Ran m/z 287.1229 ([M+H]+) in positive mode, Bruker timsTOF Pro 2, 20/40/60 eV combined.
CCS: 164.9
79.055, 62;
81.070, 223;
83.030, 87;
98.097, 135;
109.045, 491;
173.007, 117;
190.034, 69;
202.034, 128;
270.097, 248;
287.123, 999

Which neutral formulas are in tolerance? C13H19FN2O2S (+1.7 ppm), C10H20F2N2O3S (-2.3 ppm), C18H16F2O (-4.5 ppm), C15H20ClFO2 (+7.1 ppm), C10H23O7P (-8.8 ppm); 30 CHNOPSFCl formulas within 10 ppm. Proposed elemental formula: C13H19FN2O2S. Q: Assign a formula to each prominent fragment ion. 270.097 C13H17FNO2S+, 202.034 C8H9FNO2S+, 190.034 C7H9FNO2S+, 173.007 C7H6FO2S+, 109.045 C7H6F+, 98.097 C6H12N+, 81.070 C6H9+. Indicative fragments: 109.045 = fluorobenzyl. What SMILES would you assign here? C1CCC(NS(=O)(=O)c2cccc(F)c2C)C1CN.
